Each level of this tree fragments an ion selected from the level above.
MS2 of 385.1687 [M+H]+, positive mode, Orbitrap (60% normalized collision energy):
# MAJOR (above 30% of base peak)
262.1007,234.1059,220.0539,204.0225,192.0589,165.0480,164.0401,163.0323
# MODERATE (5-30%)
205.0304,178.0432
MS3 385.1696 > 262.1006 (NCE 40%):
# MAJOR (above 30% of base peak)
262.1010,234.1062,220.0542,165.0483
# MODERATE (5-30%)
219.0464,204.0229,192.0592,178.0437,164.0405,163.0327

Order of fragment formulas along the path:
C20H25N4O2S+ -(C7H9NO)-> C13H16N3OS+
Formula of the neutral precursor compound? C20H24N4O2S
Top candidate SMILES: CC1(C)C2CCC1(C)c1nc(SCC(=O)Nc3ccccc3OC)nnc12
